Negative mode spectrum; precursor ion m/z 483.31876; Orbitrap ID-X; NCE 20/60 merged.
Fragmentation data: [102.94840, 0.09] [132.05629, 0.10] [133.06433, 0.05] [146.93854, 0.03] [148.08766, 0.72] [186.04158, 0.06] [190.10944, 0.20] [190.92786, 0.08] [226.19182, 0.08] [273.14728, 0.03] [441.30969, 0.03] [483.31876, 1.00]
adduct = [M-H]-
formula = C25H40N8O2
smiles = CC(=O)NC1CC(NC(C)(C)C)CCC1N1CCC(Nc2ncnc3cc(C(C)(C)C)nn23)C1=O
